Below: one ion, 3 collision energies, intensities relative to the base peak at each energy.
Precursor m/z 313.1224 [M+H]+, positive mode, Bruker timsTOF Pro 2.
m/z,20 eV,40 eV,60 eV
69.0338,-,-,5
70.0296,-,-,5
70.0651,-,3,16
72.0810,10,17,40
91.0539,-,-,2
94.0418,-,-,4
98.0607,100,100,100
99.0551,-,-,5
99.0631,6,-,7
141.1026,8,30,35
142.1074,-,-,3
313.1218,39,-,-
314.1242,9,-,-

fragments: 141.1026 C7H13N2O+, 98.0607 C5H8NO+, 72.0810 C4H10N+, 70.0651 C4H8N+
formula: C14H20N2O4S
smiles: CS(=O)(=O)c1ccc(OCCNC(=O)N2CCCC2)cc1
